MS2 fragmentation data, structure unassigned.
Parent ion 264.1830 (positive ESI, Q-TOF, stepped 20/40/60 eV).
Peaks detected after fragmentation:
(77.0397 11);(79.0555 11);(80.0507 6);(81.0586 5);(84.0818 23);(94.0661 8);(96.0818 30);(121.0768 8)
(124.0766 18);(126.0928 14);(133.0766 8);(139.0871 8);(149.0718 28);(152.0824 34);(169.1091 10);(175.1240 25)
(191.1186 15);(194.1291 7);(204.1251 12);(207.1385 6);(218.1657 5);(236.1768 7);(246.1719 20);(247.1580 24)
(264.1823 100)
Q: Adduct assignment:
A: [M+H]+
Q: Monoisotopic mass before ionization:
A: 263.1746
Q: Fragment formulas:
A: 247.1580 C13H19N4O+, 152.0824 C7H10N3O+, 96.0818 C6H10N+
Q: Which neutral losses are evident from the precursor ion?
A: H3N (ammonia) to 247.1580
Q: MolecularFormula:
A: C13H21N5O
Q: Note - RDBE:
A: 6
Q: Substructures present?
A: amide, primary amine, pyrrolidine
Q: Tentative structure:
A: CCc1c(C(=O)N2CC3CCC3(N)C2)nnn1CC
